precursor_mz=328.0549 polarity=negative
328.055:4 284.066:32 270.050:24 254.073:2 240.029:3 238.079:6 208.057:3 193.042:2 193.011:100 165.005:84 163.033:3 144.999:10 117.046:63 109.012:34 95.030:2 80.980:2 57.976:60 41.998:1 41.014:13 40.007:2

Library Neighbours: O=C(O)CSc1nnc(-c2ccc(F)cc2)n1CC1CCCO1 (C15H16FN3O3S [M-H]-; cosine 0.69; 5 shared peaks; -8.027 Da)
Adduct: [M-H]-
Formula: C16H12FN3O2S
Fragments: 284.066 C15H11FN3S-; 270.050 C14H9FN3S-; 238.079 C14H9FN3-
Smiles: O=C(O)CSc1nnc(-c2ccc(F)cc2)n1-c1ccccc1
Instrument: Orbitrap ID-X, MSn scans merged into one pseudo-MS2
Collision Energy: stepped or merged NCE 15/20/40/60
